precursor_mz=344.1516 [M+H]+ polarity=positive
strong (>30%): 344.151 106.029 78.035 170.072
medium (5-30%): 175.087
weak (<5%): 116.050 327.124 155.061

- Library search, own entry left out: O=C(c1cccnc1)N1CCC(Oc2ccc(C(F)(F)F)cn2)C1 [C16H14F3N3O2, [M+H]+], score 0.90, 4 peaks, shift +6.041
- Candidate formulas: C20H17N5O (+3.0 ppm), C12H18F5N5O (+3.4 ppm), C13H26FNO6S (-6.3 ppm), C11H25N3O7S (+8.7 ppm), C13H24ClF2N3O3 (-9.0 ppm); 47 CHNOPSFCl formulas within 10 ppm
- Formula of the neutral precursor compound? C20H17N5O
- Lost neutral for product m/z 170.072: C10H10N2O
- Assigned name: 4-{[1-(pyridine-3-carbonyl)pyrrolidin-3-yl]amino}quinoline-3-carbonitrile
- Suggested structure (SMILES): N#Cc1cnc2ccccc2c1NC1CCN(C(=O)c2cccnc2)C1
- MS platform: Bruker timsTOF Pro 2
- Which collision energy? 20/40/60 eV combined
- CCS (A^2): 182.5
